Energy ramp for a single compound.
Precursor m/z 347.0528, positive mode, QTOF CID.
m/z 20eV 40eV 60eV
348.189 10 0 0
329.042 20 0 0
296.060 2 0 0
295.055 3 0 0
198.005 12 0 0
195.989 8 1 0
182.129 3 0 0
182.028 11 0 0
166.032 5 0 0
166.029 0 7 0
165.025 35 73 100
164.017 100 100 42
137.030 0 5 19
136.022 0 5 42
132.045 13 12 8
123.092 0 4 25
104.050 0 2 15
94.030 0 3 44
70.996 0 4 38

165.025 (C8H7NOS+) becomes the base peak at high energy, while 164.017 (C8H6NOS+) holds that role at low energy.
What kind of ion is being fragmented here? [M+H]+. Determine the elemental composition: C16H14N2O3S2. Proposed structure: O=C(CS(=O)Cc1csc(-c2ccco2)n1)Nc1ccccc1.
